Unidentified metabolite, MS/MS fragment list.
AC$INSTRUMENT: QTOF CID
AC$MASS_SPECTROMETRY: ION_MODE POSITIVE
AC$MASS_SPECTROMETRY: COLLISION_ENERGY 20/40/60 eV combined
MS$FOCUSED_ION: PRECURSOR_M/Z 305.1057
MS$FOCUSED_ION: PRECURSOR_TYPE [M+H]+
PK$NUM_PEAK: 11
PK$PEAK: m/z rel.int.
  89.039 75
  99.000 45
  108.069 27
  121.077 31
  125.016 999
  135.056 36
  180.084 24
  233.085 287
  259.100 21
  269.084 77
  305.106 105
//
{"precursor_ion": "C16H18ClN2O2+", "diagnostic_ions": "125.016 = chlorobenzyl", "formula": "C16H17ClN2O2", "groups": "amide; alcohol; aniline nitrogen; benzene ring; aryl chloride", "smiles": "CC(O)C(=O)Nc1ccccc1NCc1ccc(Cl)cc1"}
